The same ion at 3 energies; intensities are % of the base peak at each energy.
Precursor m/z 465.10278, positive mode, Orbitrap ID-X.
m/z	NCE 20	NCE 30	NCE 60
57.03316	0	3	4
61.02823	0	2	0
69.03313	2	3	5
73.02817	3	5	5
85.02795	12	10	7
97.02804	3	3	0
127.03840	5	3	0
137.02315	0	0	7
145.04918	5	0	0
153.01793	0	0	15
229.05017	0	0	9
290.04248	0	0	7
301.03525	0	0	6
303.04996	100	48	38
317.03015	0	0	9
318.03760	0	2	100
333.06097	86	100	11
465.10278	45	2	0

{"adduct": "[M+H]+", "fragments": "333.06097 C16H13O8+, 303.04996 C15H11O7+, 153.01793 C7H5O4+, 85.02795 C4H5O2+", "formula": "C21H20O12", "class": "Phenylpropanoids and polyketides > Flavonoids > Flavonoid glycosides", "name": "quercetin-3'-glucoside", "smiles": "O=c1c(O)c(-c2ccc(O)c(OC3OC(CO)C(O)C(O)C3O)c2)oc2cc(O)cc(O)c12"}
